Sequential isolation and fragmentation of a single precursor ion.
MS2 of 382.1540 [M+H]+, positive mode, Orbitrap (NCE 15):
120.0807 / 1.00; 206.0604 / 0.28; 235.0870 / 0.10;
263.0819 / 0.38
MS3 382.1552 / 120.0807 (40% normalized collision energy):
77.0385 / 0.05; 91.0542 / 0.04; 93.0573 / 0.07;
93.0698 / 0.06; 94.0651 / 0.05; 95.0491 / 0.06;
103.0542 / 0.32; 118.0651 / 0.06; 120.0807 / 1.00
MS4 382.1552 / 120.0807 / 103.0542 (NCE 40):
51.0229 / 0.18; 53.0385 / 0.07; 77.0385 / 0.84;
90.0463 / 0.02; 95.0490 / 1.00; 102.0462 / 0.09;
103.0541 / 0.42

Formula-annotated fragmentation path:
C24H20N3O2+, minus C16H10N2O2 gives C8H10N+, minus H3N gives C8H7+
Which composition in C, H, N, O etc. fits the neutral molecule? C24H19N3O2. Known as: 2'-cyano-N-[2-(2,3-dihydro-1H-indol-1-yl)-2-oxoethyl]-[1,1'-biphenyl]-2-carboxamide. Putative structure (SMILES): c1ccc2c(c1)CCN2C(=O)CNC(=O)c1ccccc1-c1ccccc1C#N.
